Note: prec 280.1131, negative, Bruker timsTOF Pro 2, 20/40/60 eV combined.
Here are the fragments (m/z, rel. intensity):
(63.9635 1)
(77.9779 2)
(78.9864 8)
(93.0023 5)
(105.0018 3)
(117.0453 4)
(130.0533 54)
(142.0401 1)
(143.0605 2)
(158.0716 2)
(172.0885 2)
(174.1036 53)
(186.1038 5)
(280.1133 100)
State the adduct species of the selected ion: [M-H]-. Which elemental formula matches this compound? C13H19N3O2S. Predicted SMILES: CCN(CCS(C)(=O)=O)Cc1ccc2cn[nH]c2c1.
